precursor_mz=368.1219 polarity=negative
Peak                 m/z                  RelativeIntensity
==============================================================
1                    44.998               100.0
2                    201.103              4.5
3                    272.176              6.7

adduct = [M+HCOO]-
candidate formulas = C8H20F3N5O3S (-0.6 ppm), C15H27Cl2NS (-1.3 ppm), C16H16F3N3O (-2.6 ppm), C12H22ClN3O5 (-3.4 ppm), C10H21ClF3N3O3 (+4.2 ppm); 21 CHNOPSFCl formulas within 5 ppm
formula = C16H16F3N3O
groups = amide; benzene ring; pyridine; piperidine; trifluoromethyl
smiles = c1cc(C(F)(F)F)cc2nccc(N3CCC(C(N)=O)CC3)c12
instrument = Orbitrap ID-X, MSn scans merged into one pseudo-MS2
collision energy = stepped or merged NCE 15/20/40/60
